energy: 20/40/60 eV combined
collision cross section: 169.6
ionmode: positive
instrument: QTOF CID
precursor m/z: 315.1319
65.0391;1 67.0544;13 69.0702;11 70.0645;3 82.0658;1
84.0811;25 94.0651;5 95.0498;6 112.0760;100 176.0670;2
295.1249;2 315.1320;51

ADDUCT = [M+H]+
CANDIDATE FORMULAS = C16H21F2O2P (-0.3 ppm), C15H17F3N2O2 (+1.3 ppm), C14H28Cl2OS (+2.6 ppm), C13H28ClO2PS (+3.2 ppm), C9H20ClFN6O3 (-7.4 ppm); 47 CHNOPSFCl formulas within 10 ppm
FORMULA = C15H17F3N2O2
FRAGMENTS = 112.0760 C6H10NO+; 84.0811 C5H10N+; 67.0544 C5H7+
GROUPS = amide; lactam; benzene ring; trifluoromethyl
SMILES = Cc1c(NC(=O)C2CCCCC(=O)N2)cccc1C(F)(F)F
